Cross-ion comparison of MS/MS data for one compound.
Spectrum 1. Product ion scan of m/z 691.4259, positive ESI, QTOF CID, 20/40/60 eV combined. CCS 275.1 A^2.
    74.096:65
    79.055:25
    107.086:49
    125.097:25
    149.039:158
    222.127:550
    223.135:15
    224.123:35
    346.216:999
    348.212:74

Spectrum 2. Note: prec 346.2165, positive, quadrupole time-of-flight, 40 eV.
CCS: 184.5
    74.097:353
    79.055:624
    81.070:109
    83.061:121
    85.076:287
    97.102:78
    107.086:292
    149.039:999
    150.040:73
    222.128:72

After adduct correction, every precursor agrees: 345.2093 from 691.4259 as [2M+H]+, 345.2092 from 346.2165 as [M+H]+.
Which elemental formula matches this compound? C16H31N3O3S. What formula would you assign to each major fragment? from the [M+H]+ precursor, 107.086 C8H11+, 85.076 C4H9N2+, 83.061 C4H7N2+, 79.055 C6H7+, 74.097 C4H12N+. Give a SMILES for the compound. CCN(CC)S(=O)(=O)N1CCN(C(=O)CCC2CCCC2)CC1.
